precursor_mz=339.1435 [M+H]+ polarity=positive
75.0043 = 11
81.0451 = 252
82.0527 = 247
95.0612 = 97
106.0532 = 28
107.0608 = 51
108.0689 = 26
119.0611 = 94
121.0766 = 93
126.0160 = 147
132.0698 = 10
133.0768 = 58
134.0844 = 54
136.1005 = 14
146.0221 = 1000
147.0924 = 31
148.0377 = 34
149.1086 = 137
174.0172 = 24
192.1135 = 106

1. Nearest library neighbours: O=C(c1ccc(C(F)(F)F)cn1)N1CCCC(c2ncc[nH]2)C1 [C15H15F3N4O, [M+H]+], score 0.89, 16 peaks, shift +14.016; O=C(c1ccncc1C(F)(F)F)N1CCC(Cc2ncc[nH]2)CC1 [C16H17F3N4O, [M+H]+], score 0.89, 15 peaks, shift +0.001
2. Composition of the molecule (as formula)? C16H17F3N4O
3. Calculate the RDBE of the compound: 9
4. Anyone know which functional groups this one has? amide; pyridine; piperidine; imidazole; trifluoromethyl
5. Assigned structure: O=C(c1ncccc1C(F)(F)F)N1CCC(Cc2ncc[nH]2)CC1
6. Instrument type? Bruker timsTOF Pro 2
7. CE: 60 eV
8. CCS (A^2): 169.2
